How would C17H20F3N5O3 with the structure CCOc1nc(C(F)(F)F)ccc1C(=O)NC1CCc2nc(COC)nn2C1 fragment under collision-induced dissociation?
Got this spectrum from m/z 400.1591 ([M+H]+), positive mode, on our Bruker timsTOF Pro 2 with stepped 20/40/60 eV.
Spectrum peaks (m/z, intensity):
质荷比	相对强度 (%)	归属
134.0720	100
136.0877	6
179.1298	7
190.0119	15	C7H3F3NO2+
368.1338	45	C16H17F3N5O2+
400.1598	50	C17H21F3N5O3+
CCS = 196.4
